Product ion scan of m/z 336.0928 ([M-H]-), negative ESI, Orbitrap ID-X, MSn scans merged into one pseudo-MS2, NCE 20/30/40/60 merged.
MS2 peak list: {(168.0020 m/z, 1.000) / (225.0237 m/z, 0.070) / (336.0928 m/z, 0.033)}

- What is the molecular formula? C16H17ClFN3O2
- Notes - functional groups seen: amide, benzene ring, indole, piperidine, aryl fluoride, aryl chloride
- Annotated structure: CNC(=O)C1CCCCN1C(=O)c1[nH]c2ccc(F)cc2c1Cl
